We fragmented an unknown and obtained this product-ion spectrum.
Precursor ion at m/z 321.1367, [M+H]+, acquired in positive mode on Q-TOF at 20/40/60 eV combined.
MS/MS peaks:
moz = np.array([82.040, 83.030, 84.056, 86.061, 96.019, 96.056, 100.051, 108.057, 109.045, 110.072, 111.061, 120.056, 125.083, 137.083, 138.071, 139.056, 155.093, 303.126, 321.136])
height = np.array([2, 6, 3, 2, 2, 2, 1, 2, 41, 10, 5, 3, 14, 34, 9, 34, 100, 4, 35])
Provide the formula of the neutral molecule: C15H17FN4O3
Report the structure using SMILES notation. COc1ccc(F)cc1CC(=O)NC1CCOC1c1ncn[nH]1
